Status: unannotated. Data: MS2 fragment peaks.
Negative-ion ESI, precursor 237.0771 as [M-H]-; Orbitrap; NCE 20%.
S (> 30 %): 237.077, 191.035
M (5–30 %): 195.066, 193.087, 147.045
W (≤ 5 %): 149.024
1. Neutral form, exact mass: 238.0841
2. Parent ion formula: C12H13O5-
3. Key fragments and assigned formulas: 195.066 C10H11O4-; 193.087 C11H13O3-; 191.035 C10H7O4-
4. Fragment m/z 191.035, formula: C10H7O4-
5. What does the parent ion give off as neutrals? CO2 (carbon dioxide) to 193.087; C2H6O (ethanol) to 191.035
6. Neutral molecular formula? C12H14O5
7. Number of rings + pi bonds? 6
8. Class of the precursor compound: Organic oxygen compounds / Organooxygen compounds
9. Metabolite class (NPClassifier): Polyketides > Aromatic polyketides > Aromatic polyketides with side chains
10. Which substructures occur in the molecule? ester; ketone; phenol; benzene ring
11. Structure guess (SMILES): CCOC(=O)Cc1cc(O)cc(O)c1C(C)=O
12. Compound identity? Curvulin
